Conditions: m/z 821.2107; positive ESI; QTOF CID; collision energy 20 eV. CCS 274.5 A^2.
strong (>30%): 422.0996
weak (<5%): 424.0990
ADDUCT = [2M+Na]+
FORMULA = C19H18ClN5O3
